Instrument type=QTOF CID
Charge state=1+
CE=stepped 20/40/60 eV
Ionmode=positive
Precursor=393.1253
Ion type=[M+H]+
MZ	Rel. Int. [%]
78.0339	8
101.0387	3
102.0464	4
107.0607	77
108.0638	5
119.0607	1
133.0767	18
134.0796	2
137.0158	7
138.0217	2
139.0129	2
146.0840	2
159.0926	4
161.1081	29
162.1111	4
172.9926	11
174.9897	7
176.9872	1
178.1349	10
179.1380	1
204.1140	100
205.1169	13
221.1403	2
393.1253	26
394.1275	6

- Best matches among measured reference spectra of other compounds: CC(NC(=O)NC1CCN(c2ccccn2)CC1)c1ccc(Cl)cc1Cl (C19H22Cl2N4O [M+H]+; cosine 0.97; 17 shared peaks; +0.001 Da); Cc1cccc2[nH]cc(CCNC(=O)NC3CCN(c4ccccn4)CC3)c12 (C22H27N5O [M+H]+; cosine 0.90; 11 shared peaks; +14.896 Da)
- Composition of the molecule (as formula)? C19H22Cl2N4O
- Identify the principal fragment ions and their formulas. 204.1140 C11H14N3O+, 161.1081 C10H13N2+, 107.0607 C6H7N2+
- Groups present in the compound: urea, benzene ring, pyridine, piperidine, aryl chloride
- Give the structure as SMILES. CC(NC(=O)NC1CCN(c2ccccn2)CC1)c1ccc(Cl)c(Cl)c1
